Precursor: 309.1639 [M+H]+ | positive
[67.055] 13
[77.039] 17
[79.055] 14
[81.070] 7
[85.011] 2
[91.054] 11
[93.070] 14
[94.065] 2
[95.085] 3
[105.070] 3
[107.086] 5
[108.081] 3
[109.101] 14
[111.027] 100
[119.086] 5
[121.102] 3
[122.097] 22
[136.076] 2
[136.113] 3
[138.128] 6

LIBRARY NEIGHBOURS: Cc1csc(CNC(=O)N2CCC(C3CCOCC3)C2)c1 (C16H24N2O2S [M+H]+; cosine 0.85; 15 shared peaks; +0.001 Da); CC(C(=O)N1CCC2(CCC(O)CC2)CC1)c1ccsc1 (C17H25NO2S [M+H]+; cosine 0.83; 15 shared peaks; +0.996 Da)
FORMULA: C16H24N2O2S
PRECURSOR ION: C16H25N2O2S+
FRAGMENTS: 122.097 C8H12N+; 111.027 C6H7S+; 77.039 C6H5+
SMILES: Cc1cscc1CNC(=O)N1CCC2(O)CCCCC2C1
INSTRUMENT: Bruker timsTOF Pro 2
COLLISION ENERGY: 60 eV
CCS: 172.6
